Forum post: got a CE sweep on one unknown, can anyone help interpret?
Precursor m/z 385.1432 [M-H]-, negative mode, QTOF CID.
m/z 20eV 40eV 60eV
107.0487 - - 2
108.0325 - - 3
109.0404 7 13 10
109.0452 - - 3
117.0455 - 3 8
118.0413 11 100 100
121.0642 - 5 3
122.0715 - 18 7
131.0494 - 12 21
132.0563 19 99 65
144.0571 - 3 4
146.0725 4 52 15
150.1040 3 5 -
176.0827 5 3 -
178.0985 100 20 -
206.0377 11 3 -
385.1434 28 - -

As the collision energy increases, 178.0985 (C9H12N3O-) gives way to 118.0413 (C6H4N3-) as the dominant ion.
MS2 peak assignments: 206.0377 C11H9ClNO-, 178.0985 C9H12N3O-, 146.0725 C8H8N3-, 132.0563 C7H6N3-, 122.0715 C6H8N3-, 118.0413 C6H4N3-, 109.0404 C5H5N2O-. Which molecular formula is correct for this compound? C20H23ClN4O2. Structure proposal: O=C(Nc1cccnc1N1CCOCC1)NC(c1ccc(Cl)cc1)C1CC1.
